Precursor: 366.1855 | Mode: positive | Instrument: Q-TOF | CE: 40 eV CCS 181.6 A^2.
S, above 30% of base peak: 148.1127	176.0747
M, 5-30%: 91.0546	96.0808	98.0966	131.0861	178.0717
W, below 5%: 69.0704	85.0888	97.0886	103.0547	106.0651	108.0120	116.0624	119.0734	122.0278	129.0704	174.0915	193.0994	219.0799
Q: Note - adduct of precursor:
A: [M+H]+
Q: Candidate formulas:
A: C18H27N3O3S (+2.5 ppm), C14H27N3O8 (-4.4 ppm), C11H21F6N7 (+5.4 ppm), C14H29ClN5O2P (+9.5 ppm); 51 CHNOPSFCl formulas within 10 ppm
Q: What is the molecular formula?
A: C18H27N3O3S
Q: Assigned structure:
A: CS(=O)(=O)N1CCC(CNC(=O)NCC2(c3ccccc3)CC2)CC1
